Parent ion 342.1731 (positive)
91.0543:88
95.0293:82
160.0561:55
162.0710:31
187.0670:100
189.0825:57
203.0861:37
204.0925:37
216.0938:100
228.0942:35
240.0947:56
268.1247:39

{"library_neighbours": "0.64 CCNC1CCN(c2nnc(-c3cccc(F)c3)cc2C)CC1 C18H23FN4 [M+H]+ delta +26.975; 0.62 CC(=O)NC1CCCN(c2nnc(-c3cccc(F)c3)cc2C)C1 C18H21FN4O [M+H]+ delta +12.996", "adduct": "[M+H]+", "candidate_formulas": "C18H20FN5O (+1.9 ppm), C12H22F3N5O3 (-4.8 ppm), C15H30ClFNO2P (-8.3 ppm), C20H23NO4 (+9.1 ppm); 37 CHNOPSFCl formulas within 10 ppm", "formula": "C18H20FN5O", "fragments": "240.0947 C14H11FN3+, 216.0938 C12H11FN3+, 189.0825 C11H10FN2+, 187.0670 C11H8FN2+, 95.0293 C6H4F+", "smiles": "Cc1cc(-c2cccc(F)c2)nnc1N1CCC2C(C1)NC(=O)N2C", "instrument": "Bruker timsTOF Pro 2", "collision_energy": "60 eV", "ccs": "179.3"}
